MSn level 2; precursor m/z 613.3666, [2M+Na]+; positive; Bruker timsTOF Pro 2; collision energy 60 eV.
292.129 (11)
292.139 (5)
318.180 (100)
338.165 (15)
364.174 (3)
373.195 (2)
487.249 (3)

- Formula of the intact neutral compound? C15H25N3O3
- List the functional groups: amide, alcohol, pyrazole
- Any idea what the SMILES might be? Cc1n[nH]c(C(C)C)c1C(=O)NCC(O)C1CCOCC1
